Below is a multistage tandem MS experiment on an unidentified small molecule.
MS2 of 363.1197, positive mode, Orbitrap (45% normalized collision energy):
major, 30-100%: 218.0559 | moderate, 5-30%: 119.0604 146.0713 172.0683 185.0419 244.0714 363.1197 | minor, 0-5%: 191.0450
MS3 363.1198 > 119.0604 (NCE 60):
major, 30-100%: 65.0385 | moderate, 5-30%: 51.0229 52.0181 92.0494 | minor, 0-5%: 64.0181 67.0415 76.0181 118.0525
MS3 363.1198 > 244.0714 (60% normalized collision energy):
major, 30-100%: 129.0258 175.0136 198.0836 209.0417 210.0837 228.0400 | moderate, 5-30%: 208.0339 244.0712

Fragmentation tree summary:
C16H17F2N6S+ -(C9H10F2N4S)-> C7H7N2+
C16H17F2N6S+ -(C6H5N3)-> C10H12F2N3S+
Question: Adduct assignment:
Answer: [M+H]+
Question: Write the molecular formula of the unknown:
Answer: C16H16F2N6S
Question: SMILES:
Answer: CSc1nc(C(F)F)cc(N2CCN(c3ccc(C#N)nc3)CC2)n1
Question: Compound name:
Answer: 5-{4-[6-(difluoromethyl)-2-(methylsulfanyl)pyrimidin-4-yl]piperazin-1-yl}pyridine-2-carbonitrile
